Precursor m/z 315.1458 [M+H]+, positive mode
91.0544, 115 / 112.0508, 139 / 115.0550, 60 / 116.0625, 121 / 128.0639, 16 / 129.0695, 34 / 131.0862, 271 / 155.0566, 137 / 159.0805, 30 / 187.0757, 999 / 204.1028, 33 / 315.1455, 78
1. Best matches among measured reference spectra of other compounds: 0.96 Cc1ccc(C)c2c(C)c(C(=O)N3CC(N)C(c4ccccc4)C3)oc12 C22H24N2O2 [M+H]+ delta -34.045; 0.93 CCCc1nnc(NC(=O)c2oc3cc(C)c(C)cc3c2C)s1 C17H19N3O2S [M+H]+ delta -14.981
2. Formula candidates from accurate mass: C16H18N4O3 (+2.0 ppm), C11H18F4N4O2 (+6.2 ppm), C13H28ClO4P (-9.1 ppm); 41 CHNOPSFCl formulas within 10 ppm
3. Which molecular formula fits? C16H18N4O3
4. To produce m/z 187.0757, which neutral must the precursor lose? C4H8N4O
5. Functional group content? amide, benzene ring, furan
6. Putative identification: 3,4,7-trimethyl-N-[2-(5-oxo-4,5-dihydro-1H-1,2,4-triazol-3-yl)ethyl]-1-benzofuran-2-carboxamide
7. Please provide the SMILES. Cc1ccc(C)c2c(C)c(C(=O)NCCc3n[nH]c(=O)[nH]3)oc12
8. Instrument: Bruker timsTOF Pro 2
9. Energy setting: 20/40/60 eV combined
10. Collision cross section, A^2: 182.0
